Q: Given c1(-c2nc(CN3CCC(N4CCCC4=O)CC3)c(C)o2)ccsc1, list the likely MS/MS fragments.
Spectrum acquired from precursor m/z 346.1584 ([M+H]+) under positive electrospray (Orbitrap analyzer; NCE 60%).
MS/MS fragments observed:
110.0056	100
178.0321	68
43.0177	10
69.0331	9
84.0804	7
169.1334	2
